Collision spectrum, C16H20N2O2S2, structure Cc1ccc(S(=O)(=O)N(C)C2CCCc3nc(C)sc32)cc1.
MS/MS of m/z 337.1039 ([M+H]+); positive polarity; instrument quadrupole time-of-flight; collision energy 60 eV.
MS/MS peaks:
strong (>30%): 139.033 152.054 153.050 167.065
medium (5-30%): 111.027 112.023 126.038 138.029 140.054
weak (<5%): 80.050 85.011 91.055 97.011 98.006 149.108 150.038 151.034 181.080
